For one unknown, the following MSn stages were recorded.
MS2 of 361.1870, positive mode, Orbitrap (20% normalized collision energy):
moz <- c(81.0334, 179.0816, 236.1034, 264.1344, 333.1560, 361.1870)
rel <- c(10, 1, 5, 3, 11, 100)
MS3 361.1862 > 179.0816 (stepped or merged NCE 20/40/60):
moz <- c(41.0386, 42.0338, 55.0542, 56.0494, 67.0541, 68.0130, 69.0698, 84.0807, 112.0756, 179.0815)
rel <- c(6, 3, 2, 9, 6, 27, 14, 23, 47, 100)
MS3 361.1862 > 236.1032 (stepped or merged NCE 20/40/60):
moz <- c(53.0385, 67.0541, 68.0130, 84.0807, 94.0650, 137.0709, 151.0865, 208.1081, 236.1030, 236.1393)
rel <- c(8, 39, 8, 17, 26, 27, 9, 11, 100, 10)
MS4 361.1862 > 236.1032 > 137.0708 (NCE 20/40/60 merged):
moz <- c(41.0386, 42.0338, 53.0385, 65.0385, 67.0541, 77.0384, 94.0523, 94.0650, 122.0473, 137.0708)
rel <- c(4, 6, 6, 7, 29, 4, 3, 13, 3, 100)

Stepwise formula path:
C18H25N4O4+ -(C9H14N2O2)-> C9H11N2O2+
C18H25N4O4+ -(C7H11NO)-> C11H14N3O3+ -(C4H5NO2)-> C7H9N2O+
ADDUCT: [M+H]+
FORMULA: C18H24N4O4
NAME: 1-(3-ETHYL-1-METHYL-2,6-DIOXO-1,2,3,6-TETRAHYDROPYRIMIDIN-4-YL)-N-[(FURAN-2-YL)METHYL]PIPERIDINE-3-CARBOXAMIDE
SMILES: O=C(NCc1ccco1)C1CCCN(c2cc(=O)n(C)c(=O)n2CC)C1
